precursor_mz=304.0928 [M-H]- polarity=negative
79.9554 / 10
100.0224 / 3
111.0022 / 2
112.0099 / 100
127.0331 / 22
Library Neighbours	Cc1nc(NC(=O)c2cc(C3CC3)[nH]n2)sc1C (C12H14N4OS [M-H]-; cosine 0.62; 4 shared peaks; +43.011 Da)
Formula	C15H16FN3OS
Precursor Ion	C15H15FN3OS-
Fragments	127.0331 C5H7N2S-, 112.0099 C4H4N2S-
Smiles	Cc1nc(NC(=O)NC2CCc3cc(F)ccc32)sc1C
Instrument	Bruker timsTOF Pro 2
Collision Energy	60 eV
Ccs	200.1
